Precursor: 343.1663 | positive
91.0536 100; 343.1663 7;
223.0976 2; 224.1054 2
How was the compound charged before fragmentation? [M+H]+. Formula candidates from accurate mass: C14H25F3N2O2S (+0.4 ppm), C20H18N6 (-0.8 ppm), C17H27FN2S2 (-2.8 ppm); 28 CHNOPSFCl formulas within 5 ppm. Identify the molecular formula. C20H18N6. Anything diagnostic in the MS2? 91.0536 = benzyl/tropylium. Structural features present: aniline nitrogen; benzene ring; pyrimidine. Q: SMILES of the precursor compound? c1ccc(Cn2nnc3c(N4CCCc5ccccc54)ncnc32)cc1. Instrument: Orbitrap ID-X. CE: 45% (normalized).
